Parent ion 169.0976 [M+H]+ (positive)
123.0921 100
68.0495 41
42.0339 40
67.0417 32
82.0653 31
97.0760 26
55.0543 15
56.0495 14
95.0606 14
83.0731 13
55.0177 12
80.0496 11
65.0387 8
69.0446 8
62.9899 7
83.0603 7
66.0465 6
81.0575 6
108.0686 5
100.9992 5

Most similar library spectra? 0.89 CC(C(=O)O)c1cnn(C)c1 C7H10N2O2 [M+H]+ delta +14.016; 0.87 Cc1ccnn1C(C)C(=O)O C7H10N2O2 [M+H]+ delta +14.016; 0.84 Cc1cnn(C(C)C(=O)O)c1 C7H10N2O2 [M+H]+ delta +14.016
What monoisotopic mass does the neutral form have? 168.0899
Which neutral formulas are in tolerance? C8H12N2O2 (+2.7 ppm), C5H13FN2O3 (-4.1 ppm)
What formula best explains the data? C8H12N2O2
Any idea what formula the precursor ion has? C8H13N2O2+
Write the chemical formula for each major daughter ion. 123.0921 C7H11N2+; 97.0760 C5H9N2+; 95.0606 C5H7N2+
Unsaturation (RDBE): 4
Which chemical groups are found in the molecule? carboxylic acid, pyrazole
Which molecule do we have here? 2-(3,5-dimethyl-1H-pyrazol-4-yl)propanoic acid
Which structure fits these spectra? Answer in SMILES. n1[nH]c(C)c(C(C)C(=O)O)c1C
MS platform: Orbitrap ID-X
CE: 60% (normalized)
